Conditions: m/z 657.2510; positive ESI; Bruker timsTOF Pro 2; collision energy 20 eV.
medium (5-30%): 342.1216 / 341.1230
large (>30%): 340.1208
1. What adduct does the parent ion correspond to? [2M+Na]+
2. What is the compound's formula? C15H19N5OS
